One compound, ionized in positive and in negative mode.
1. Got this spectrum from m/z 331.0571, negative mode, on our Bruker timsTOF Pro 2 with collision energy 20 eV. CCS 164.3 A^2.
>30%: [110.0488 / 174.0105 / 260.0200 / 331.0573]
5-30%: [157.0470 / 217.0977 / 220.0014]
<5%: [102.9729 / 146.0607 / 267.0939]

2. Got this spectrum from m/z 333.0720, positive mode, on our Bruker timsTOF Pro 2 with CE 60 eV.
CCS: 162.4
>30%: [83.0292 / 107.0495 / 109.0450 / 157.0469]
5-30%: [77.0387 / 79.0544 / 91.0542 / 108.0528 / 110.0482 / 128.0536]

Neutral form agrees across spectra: 332.0644 from 331.0571 as [M-H]-, 332.0647 from 333.0720 as [M+H]+.
- Proposed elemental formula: C13H14F2N2O4S
- Which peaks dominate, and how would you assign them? from the [M+H]+ precursor, 157.0469 C8H7F2O+, 109.0450 C7H6F+, 107.0495 C7H7O+, 91.0542 C7H7+, 77.0387 C6H5+
- Known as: 2-({[3-(difluoromethoxy)phenyl]methanesulfonyl}methyl)-5-ethyl-1,3,4-oxadiazole
- Elucidated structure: CCc1nnc(CS(=O)(=O)Cc2cccc(OC(F)F)c2)o1
